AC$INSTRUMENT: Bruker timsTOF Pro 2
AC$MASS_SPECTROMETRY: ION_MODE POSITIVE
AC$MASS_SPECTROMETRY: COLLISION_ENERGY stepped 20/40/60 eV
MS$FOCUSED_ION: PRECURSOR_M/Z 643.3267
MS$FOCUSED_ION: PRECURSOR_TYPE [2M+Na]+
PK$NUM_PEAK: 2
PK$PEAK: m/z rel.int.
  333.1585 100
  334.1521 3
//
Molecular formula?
C19H22N2O2
Assign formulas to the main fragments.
333.1585 C19H22N2NaO2+
